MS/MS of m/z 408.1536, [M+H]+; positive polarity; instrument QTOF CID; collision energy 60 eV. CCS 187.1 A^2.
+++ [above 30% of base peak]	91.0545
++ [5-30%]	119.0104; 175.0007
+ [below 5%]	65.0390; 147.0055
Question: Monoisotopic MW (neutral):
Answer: 407.1457
Question: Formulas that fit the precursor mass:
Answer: C20H20F3N3O3 (+1.6 ppm), C17H30Cl2F3NS (+8.6 ppm), C20H26FN3OS2 (-9.4 ppm); 143 CHNOPSFCl formulas within 10 ppm
Question: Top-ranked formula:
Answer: C20H20F3N3O3
Question: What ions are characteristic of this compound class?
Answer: 91.0545 = benzyl/tropylium
Question: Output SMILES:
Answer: c1cccc(CN(C)C(=O)N2CCN(C(=O)c3cc(F)c(F)c(O)c3F)CC2)c1
